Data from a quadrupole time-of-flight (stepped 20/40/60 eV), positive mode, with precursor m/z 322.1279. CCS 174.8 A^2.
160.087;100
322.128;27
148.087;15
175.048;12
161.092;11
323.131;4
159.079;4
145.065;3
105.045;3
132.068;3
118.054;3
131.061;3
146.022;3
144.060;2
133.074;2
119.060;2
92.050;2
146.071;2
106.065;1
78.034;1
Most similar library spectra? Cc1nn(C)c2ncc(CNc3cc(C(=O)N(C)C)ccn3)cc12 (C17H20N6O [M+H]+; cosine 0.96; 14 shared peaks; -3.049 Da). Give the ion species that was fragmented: [M+H]+. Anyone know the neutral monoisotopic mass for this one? 321.1201. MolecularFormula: C15H14F3N5. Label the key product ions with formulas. 175.048 C7H6F3N2+, 160.087 C9H10N3+, 159.079 C9H9N3+, 148.087 C8H10N3+, 145.065 C8H7N3+. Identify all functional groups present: pyridine; pyrazole; trifluoromethyl. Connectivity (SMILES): Cc1nn(C)c2ncc(CNc3cc(C(F)(F)F)ccn3)cc12.
